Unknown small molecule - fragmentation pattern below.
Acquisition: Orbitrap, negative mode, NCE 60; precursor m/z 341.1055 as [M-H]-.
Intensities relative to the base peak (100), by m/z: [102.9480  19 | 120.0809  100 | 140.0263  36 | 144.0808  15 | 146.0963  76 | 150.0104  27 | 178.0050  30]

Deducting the [M-H]- adduct from the precursor gives 341.1055 + 1.0073 = 342.1128 Da.
Elemental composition C19H19ClN2O2 (-2.1 ppm, RDBE 11), picked from 40 formulas within 5 ppm.
Interpreting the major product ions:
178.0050 C9H5ClNO-, loss of C10H13NO
150.0104 C8H5ClN-, loss of C11H13NO2
146.0963 C10H12N-, loss of C9H6ClNO2
144.0808 C10H10N-, loss of C9H8ClNO2
140.0263 C7H7ClN-, loss of C12H11NO2
120.0809 C8H10N-, loss of C11H8ClNO2
Substructure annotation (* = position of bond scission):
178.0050 *CC(=O)N(*)c1ccc(Cl)cc1C
146.0963 *CC(*)Nc1ccc(CC)cc1
144.0808 *CC(*)Nc1ccc(CC)cc1
140.0263 *N(*)c1ccc(Cl)cc1C
Answer: C19H19ClN2O2, CCc1ccc(NC2CC(=O)N(c3ccc(Cl)cc3C)C2=O)cc1
